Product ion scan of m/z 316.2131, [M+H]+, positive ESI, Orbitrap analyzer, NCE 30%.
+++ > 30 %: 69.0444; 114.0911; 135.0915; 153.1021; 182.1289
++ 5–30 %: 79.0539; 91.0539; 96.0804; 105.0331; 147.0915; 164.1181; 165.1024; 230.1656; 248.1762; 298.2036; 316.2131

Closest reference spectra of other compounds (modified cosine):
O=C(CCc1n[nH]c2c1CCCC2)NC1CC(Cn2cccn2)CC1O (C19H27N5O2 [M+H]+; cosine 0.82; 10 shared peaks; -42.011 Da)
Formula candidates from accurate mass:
C17H25N5O (-0.3 ppm), C9H27ClFN9 (-1.2 ppm), C17H33NS2 (+1.2 ppm), C12H25F4N5 (+3.9 ppm), C14H26FN5O2 (-3.9 ppm); 6 CHNOPSFCl formulas within 5 ppm
Which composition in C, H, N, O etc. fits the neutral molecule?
C17H25N5O
Precursor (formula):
C17H26N5O+
Fragment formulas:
248.1762 C14H22N3O+; 182.1289 C9H16N3O+; 164.1181 C9H14N3+; 153.1021 C8H13N2O+; 135.0915 C8H11N2+; 114.0911 C6H12NO+; 79.0539 C6H7+; 69.0444 C3H5N2+
Loss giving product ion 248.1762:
C3H4N2
Please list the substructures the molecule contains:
alcohol, secondary amine, pyrazole
Top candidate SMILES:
OC1CC(Cn2cccn2)CC1NCc1cc(C2CCC2)[nH]n1
